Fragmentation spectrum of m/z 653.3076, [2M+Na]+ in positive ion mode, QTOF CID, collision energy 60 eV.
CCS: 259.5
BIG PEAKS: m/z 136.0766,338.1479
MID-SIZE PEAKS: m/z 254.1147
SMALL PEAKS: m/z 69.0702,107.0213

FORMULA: C17H21N3O3
PRECURSOR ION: C34H42N6NaO6+
SMILES: COc1ccccc1C(NC(=O)C1CCCC1)c1noc(C)n1
NAME: N-[(2-methoxyphenyl)(5-methyl-1,2,4-oxadiazol-3-yl)methyl]cyclopentanecarboxamide
